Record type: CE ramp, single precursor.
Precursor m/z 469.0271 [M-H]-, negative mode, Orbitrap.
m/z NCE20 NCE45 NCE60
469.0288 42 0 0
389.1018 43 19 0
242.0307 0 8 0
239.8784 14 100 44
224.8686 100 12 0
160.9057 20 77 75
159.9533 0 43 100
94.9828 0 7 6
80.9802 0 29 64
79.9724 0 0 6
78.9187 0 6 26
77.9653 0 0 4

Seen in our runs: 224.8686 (C4H2BrO2S2-) tops the low-energy scan, 159.9533 (C4H2NO2S2-) tops the high-energy scan.
Fragments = 389.1018 C19H21N2O3S2-; 239.8784 C4H3BrNO2S2-; 224.8686 C4H2BrO2S2-; 160.9057 C4H2BrS-; 159.9533 C4H2NO2S2-; 80.9802 C4HS-; 78.9187 Br-
Formula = C19H23BrN2O3S2
Name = 1-[(5-BROMOTHIOPHEN-2-YL)SULFONYL]-4-METHYL-N-[(2-METHYLPHENYL)METHYL]PIPERIDINE-4-CARBOXAMIDE
Smiles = Cc1ccccc1CNC(=O)C1(C)CCN(S(=O)(=O)c2ccc(Br)s2)CC1
